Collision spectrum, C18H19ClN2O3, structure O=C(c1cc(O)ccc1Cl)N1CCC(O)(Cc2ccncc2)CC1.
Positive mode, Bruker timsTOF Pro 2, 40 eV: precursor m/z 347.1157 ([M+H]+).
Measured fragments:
93.058,6 [C6H7N+]; 94.066,100 [C6H8N+]; 126.995,3 [C6H4ClO+]; 154.990,51 [C7H4ClO2+]; 158.097,5 [C11H12N+]; 172.016,13 [C7H7ClNO2+]
